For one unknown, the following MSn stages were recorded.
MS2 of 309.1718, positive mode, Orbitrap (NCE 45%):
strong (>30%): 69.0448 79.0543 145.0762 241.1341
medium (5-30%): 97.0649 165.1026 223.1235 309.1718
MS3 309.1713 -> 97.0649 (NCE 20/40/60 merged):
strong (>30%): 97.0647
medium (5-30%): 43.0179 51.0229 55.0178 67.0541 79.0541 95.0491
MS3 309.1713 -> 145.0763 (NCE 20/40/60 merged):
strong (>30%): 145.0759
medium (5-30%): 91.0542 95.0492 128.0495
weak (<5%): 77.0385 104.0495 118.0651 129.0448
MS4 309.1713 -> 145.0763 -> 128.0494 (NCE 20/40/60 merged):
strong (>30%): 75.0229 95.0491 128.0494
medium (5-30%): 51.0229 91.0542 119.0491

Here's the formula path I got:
C18H21N4O+ -(C12H12N4)-> C6H9O+
C18H21N4O+ -(C9H12N2O)-> C9H9N2+ -(H3N)-> C9H6N+
Note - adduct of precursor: [M+H]+. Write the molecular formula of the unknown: C18H20N4O. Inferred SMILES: OC1CC(Cn2cccn2)CC1Nc1ccnc2ccccc12.
